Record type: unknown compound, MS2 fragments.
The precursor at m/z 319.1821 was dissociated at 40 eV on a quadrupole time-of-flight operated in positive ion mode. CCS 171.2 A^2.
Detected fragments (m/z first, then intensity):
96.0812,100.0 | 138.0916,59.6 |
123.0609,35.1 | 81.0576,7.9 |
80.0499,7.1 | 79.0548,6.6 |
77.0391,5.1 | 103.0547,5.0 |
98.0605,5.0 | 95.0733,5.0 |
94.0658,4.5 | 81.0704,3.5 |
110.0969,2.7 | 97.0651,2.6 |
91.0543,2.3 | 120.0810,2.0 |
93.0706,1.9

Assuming [M+H]+, subtracting the adduct gives 319.1821 - 1.0073 = 318.1748 Da for the neutral.
Tolerance 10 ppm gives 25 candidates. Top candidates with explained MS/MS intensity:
C11H23FN8S -0.7 ppm, 100%
C18H23FN2O2 +1.5 ppm, 100%
C11H20F2N8O +6.3 ppm, 100%
C14H19FN8 +9.9 ppm, 100%
C13H21F3N6 -9.9 ppm, 100%
Peak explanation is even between C18H23FN2O2 and C14H19FN8. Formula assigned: C18H23FN2O2 (+1.5 ppm, RDBE 8).
Key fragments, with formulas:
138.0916 C8H12NO+, loss of C10H12FNO
123.0609 C8H8F+, loss of C10H16N2O2
96.0812 C6H10N+, loss of C12H14FNO2
81.0576 C5H7N+, loss of C13H17FNO2
80.0499 C5H6N+, loss of C13H18FNO2
79.0548 C6H7+, loss of C12H17FN2O2
77.0391 C6H5+, loss of C12H19FN2O2; phenyl
Putative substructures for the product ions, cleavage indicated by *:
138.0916 *C(C)(C)c1c(C)noc1C
123.0609 *C(C)c1ccc(F)cc1
79.0548 *c1ccc(*)cc1
77.0391 *c1ccc(*)cc1
Best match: Cc1noc(C)c1C(C)(C)NC(=O)CC(C)c1ccc(F)cc1 [C18H23FN2O2]
